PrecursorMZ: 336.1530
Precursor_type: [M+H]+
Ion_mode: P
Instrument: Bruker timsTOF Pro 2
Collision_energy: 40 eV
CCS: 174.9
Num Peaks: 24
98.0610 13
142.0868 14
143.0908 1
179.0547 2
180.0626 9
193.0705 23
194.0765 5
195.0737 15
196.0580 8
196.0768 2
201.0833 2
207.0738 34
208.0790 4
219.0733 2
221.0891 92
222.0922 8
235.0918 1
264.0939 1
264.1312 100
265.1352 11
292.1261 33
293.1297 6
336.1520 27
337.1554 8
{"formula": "C17H19F2N3O2", "smiles": "Cc1cc(N2CCN(C(=O)C(C)O)CC2)c2ccc(F)c(F)c2n1"}
